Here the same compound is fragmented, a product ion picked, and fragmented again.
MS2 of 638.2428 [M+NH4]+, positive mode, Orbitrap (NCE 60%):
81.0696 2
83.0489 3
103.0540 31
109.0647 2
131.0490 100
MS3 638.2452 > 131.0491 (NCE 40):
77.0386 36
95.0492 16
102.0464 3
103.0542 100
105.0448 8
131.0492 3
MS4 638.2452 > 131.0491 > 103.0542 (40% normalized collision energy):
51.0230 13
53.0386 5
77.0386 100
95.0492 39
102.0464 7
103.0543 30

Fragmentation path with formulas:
C30H40NO14+ -(C21H33NO13)-> C9H7O+ -(CO)-> C8H7+
Proposed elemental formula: C30H36O14. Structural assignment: CC1=CC(=O)C2(OC3OC(C)C(O)C(O)C3OC(=O)C=Cc3ccccc3)C=COC(OC3OC(CO)C(O)C(O)C3O)C12.
